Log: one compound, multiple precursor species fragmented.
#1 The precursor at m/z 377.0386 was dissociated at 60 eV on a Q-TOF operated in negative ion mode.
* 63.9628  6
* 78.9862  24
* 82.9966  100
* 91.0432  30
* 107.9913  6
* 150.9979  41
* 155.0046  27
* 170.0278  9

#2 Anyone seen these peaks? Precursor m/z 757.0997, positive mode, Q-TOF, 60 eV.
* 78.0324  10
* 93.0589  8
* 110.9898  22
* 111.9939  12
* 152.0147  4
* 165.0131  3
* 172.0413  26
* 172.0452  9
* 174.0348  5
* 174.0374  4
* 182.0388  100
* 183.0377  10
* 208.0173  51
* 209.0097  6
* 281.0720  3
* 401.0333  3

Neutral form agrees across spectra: 378.0459 from 377.0386 as [M-H]-; 378.0462 from 757.0997 as [2M+H]+.
{"formula": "C15H14N4O4S2", "fragments": "from the [2M+H]+ precursor, 208.0173 C8H6N3O2S+, 182.0388 C7H8N3OS+, 110.9898 C5H3OS+, 93.0589 C6H7N+", "smiles": "CS(=O)(=O)c1cccc(NC(=O)NCc2noc(-c3cccs3)n2)c1"}
